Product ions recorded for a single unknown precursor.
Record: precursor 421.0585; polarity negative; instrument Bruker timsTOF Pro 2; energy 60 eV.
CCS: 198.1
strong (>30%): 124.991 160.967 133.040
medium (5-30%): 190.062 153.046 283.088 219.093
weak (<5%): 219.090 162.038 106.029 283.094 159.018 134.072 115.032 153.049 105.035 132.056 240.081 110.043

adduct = [M-H]-
formula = C17H16Cl2N6O3
groups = amide; aniline nitrogen; pyridine; pyrimidine; aryl chloride
smiles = Cn1c(=O)c2ccc(C(=O)NCCNc3ncc(Cl)cc3Cl)nc2n(C)c1=O
